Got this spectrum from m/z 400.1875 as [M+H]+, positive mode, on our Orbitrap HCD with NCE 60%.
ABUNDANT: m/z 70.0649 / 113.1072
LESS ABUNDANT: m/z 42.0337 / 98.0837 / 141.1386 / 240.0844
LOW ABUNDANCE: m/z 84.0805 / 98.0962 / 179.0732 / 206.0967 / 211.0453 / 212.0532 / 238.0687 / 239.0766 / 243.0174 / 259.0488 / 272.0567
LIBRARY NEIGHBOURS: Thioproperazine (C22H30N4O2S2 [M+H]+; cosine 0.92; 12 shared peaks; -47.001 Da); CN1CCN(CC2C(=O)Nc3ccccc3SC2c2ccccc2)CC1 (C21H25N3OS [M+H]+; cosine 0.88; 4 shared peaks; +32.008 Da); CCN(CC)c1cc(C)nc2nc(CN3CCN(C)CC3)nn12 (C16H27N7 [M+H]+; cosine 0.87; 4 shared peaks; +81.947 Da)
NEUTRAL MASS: 399.1803
CANDIDATE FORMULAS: C22H29N3S2 (-0.2 ppm), C17H32F2NO3PS (-1.6 ppm), C16H26ClF4N5 (-2.7 ppm), C19H30FN3OS2 (-3.0 ppm), C15H26N7O4P (+4.6 ppm); 43 CHNOPSFCl formulas within 5 ppm
FORMULA: C22H29N3S2
CLASS: Benzothiazines / Phenothiazines
SMILES: CCSc1ccc2c(c1)N(CCCN1CCN(C)CC1)c1ccccc1S2
NAME: thiethylperazine
